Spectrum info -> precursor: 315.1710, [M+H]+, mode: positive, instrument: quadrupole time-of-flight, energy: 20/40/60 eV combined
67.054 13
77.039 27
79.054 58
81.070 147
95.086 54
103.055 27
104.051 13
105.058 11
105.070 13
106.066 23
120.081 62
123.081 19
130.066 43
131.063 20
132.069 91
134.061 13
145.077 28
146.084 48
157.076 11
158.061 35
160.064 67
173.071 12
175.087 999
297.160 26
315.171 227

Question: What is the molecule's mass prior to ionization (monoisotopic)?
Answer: 314.1630
Question: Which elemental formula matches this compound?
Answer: C18H22N2O3
Question: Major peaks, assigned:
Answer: 175.087 C10H11N2O+; 160.064 C9H8N2O+; 132.069 C8H8N2+; 120.081 C8H10N+; 81.070 C6H9+
Question: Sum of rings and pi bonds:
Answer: 9
Question: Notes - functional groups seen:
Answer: carboxylic acid; aniline nitrogen; benzene ring
Question: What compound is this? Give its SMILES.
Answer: Cc1ccc(-c2ncco2)cc1NC1CCC(CC(=O)O)CC1
